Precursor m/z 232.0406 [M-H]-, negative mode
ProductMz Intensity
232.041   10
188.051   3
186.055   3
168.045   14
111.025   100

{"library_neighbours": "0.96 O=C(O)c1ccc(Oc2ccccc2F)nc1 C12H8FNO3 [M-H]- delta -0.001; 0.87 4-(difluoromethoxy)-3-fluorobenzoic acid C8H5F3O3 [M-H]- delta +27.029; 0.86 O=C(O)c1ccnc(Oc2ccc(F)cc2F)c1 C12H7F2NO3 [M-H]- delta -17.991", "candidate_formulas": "C7H8F5NO2 (+1.5 ppm), C7H11N3O4S (+3.6 ppm), C12H8FNO3 (-4.1 ppm); 11 CHNOPSFCl formulas within 5 ppm", "formula": "C12H8FNO3", "fragments": "188.051 C11H7FNO-; 168.045 C11H6NO-; 111.025 C6H4FO-", "smiles": "O=C(O)c1ccnc(Oc2ccccc2F)c1", "instrument": "Orbitrap ID-X", "collision_energy": "NCE 20%"}
